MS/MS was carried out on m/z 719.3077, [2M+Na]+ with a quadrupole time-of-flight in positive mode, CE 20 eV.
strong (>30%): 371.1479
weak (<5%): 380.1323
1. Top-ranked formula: C20H20N4O2
2. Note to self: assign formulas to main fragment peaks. 371.1479 C20H20N4NaO2+
3. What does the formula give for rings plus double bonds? 13
